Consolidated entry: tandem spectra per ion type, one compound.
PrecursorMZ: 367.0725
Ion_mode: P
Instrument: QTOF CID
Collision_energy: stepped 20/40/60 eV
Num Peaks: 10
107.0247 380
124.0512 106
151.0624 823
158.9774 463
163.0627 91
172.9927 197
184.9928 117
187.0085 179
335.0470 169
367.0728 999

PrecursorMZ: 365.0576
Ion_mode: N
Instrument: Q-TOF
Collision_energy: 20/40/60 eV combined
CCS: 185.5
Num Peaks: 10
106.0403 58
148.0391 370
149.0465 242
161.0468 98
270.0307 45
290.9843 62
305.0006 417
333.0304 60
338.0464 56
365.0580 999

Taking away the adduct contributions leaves 366.0652 from 367.0725 as [M+H]+; 366.0649 from 365.0576 as [M-H]-.
- Formula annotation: C16H16Cl2N4O2
- Annotate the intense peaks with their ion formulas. from the [M+H]+ precursor, 335.0470 C15H13Cl2N4O+; 187.0085 C9H9Cl2+; 184.9928 C9H7Cl2+; 172.9927 C8H7Cl2+; 158.9774 C7H5Cl2+
- SMILES: COCCC(Nc1ncnc2onc(C)c12)c1ccc(Cl)c(Cl)c1
